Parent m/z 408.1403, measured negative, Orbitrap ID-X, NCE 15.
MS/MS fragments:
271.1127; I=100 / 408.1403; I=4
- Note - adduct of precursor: [M-H]-
- Mass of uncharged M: 409.1489
- Suggest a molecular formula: C24H21F2NO3
- Which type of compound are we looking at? Organoheterocyclic compounds > Lactams > Beta lactams
- Structure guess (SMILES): O=C1C(CCC(O)c2ccc(F)cc2)C(c2ccc(O)cc2)N1c1ccc(F)cc1
- What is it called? 1-(4-Fluorophenyl)-3-(3-(4-fluorophenyl)-3-hydroxypropyl)-4-(4-hydroxyphenyl)azetidin-2-one
